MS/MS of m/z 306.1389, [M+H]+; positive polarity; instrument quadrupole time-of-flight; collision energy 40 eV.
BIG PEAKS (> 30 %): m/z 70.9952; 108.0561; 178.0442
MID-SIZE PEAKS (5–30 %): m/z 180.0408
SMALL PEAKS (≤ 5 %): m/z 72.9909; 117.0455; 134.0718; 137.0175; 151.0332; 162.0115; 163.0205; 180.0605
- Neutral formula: C14H19N5OS
- Give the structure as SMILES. CC(=O)N1CCN(Cc2csc(-c3cnn(C)c3)n2)CC1
- Title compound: 1-(4-{[2-(1-methyl-1H-pyrazol-4-yl)-1,3-thiazol-4-yl]methyl}piperazin-1-yl)ethan-1-one
